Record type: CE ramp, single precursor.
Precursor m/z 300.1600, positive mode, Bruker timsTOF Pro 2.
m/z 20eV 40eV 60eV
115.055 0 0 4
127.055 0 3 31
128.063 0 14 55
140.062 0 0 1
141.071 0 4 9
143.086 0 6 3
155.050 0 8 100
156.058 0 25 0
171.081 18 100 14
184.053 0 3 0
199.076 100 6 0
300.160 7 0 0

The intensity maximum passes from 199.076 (C13H11O2+) at low energy to 155.050 (C11H7O+) at high energy.
1. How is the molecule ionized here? [M+H]+
2. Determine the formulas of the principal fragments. 199.076 C13H11O2+; 171.081 C12H11O+; 156.058 C11H8O+; 155.050 C11H7O+; 128.063 C10H8+; 127.055 C10H7+
3. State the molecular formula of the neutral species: C18H21NO3
4. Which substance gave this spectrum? methyl 2-(naphthalen-2-yl)-2-[(oxan-4-yl)amino]acetate
5. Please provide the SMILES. COC(=O)C(NC1CCOCC1)c1ccc2ccccc2c1
